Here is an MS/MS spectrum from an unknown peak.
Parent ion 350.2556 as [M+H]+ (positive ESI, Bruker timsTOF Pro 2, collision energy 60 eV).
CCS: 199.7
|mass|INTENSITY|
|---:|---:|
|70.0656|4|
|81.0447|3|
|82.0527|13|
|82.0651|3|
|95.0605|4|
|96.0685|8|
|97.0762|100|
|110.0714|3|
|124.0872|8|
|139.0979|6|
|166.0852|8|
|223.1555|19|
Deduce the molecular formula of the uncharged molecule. C18H31N5O2
Give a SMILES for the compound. CC1CCCCN1C(=O)CN1CCN(c2noc(C(C)(C)C)n2)CC1
